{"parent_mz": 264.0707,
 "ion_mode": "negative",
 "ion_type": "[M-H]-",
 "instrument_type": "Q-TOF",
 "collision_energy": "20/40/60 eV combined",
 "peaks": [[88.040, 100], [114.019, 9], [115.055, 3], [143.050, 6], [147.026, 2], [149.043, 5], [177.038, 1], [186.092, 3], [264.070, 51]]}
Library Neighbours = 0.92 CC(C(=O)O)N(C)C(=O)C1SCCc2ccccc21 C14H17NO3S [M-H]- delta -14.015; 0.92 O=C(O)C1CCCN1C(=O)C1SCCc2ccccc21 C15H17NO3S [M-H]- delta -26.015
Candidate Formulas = C13H15NO3S (+2.7 ppm), C10H13F2NO5 (+6.8 ppm), C7H15ClF3N3O2 (-9.5 ppm); 20 CHNOPSFCl formulas within 10 ppm
Formula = C13H15NO3S
Groups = carboxylic acid, amide, thioether, benzene ring
Smiles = CC(NC(=O)C1SCCc2ccccc21)C(=O)O
